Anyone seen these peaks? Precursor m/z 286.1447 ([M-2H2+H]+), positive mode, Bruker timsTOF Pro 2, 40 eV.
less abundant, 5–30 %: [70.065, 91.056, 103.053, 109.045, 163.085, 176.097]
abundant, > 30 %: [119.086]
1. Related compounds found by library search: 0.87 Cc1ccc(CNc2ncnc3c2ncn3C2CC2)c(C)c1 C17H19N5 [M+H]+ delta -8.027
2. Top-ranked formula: C17H23NO3
3. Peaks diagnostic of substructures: 91.056 = benzyl/tropylium
4. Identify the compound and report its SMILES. Cc1ccc(CN(C(=O)C2COCCO2)C2CC2)cc1C
